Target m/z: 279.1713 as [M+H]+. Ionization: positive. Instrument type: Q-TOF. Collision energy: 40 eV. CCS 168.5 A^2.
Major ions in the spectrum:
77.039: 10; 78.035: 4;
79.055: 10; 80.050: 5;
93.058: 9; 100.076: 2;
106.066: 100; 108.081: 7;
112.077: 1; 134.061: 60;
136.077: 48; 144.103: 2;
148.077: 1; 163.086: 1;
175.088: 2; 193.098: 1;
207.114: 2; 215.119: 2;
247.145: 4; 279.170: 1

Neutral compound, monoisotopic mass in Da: 278.1630. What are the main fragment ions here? 136.077 C8H10NO+; 134.061 C8H8NO+; 106.066 C7H8N+; 79.055 C6H7+; 77.039 C6H5+. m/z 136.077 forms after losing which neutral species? C7H13NO2. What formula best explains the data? C15H22N2O3. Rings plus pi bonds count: 6. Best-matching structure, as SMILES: CCc1cncc(C(=O)N2CC(OC)CC2COC)c1. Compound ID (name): 3-ethyl-5-[(2S,4R)-4-methoxy-2-(methoxymethyl)pyrrolidine-1-carbonyl]pyridine.
